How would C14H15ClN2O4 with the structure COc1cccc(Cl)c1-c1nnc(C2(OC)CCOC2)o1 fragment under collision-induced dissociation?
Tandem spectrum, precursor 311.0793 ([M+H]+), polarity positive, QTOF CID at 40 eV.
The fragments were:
major: 101.0600; 169.0059; 71.0492 | moderate: 167.0137; 211.0275; 69.0335; 73.0285; 138.0107; 166.0055 | minor: 141.0116; 209.0115
